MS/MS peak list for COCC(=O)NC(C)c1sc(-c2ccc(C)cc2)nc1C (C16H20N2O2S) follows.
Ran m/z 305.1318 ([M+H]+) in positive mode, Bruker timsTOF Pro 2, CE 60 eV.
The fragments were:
73.0111   0.17
91.0550   0.34
99.0272   0.10
118.0660   1.00
135.0273   0.48
190.0695   0.43
202.0685   0.15
216.0848   0.50
Ion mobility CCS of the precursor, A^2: 176.1
